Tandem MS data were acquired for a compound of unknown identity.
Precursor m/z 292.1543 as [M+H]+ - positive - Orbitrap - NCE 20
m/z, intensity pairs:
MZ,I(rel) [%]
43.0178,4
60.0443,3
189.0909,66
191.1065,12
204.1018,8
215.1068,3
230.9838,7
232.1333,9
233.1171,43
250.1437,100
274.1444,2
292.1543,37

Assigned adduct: [M+H]+. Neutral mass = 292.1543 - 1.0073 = 291.1470 Da.
Considering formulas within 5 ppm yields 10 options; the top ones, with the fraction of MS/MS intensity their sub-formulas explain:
C16H21NO4 -0.1 ppm, 96%
C11H22ClN5O2 +2.8 ppm, 66%
C10H22N5O3P +3.4 ppm, 96%
Coverage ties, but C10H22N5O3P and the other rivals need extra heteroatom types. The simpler C16H21NO4 is right (-0.1 ppm; RDBE 7).
My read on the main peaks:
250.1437 C14H20NO3+, loss of ketene (C2H2O)
233.1171 C14H17O3+, loss of C2H5NO
232.1333 C14H18NO2+, loss of C2H4O2
191.1065 C12H15O2+, loss of C4H7NO2
189.0909 C12H13O2+, loss of C4H9NO2
Identified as COc1ccc(OC)c2c1CCC(NC(C)=O)(C(C)=O)C2 (molecular formula C16H21NO4).
